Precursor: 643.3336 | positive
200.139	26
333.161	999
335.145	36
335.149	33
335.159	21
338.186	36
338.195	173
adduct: [2M+Na]+
formula: C16H26N2O2S
instrument: Bruker timsTOF Pro 2
collision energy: 60 eV
ccs: 254.6
